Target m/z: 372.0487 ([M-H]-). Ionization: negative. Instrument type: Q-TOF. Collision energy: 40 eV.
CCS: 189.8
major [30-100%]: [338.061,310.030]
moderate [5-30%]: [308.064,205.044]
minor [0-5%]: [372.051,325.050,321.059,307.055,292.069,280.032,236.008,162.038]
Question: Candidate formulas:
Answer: C17H15N3O3S2 (+1.3 ppm), C11H16N7O2PS2 (+4.1 ppm), C11H15ClF3N5O2S (-7.3 ppm); 150 CHNOPSFCl formulas within 10 ppm
Question: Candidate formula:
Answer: C17H15N3O3S2
Question: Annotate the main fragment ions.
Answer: 205.044 C10H9N2OS-
Question: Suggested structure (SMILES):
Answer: O=c1[nH]c(SCc2cccc([N+](=O)[O-])c2)nc2sc3c(c12)CCCC3
